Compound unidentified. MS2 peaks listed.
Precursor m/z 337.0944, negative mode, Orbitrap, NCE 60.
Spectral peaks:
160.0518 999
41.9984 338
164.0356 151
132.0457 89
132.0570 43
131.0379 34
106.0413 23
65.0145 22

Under [M-H]-, neutral M equals 337.0944 + 1.0073 = 338.1017 Da.
42 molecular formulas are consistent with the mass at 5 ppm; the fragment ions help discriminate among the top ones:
C17H14N4O4 +0.5 ppm, 100%
C10H14N10O2S -1.5 ppm, 100%
C14H15FN4O5 -2.9 ppm, 100%
Tied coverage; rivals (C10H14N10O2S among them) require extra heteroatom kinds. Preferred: C17H14N4O4, +0.5 ppm, RDBE 13.
What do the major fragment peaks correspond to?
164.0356 C8H6NO3-, loss of C9H7N3O
160.0518 C8H6N3O-, loss of C9H7NO3
132.0570 C7H6N3-, loss of C10H7NO4
132.0457 C8H6NO-, loss of C9H7N3O3
41.9984 CNO-, loss of C16H13N3O3; cyanate
Identified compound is 7-(1,3-benzodioxol-5-ylcarbonyl)-5,6,7,8-tetrahydropyrazolo[1,5-a]pyrido[4,3-d]pyrimidin-9(1H)-one; C17H14N4O4; O=C(c1ccc2c(c1)OCO2)N1CCc2nc3cc[nH]n3c(=O)c2C1
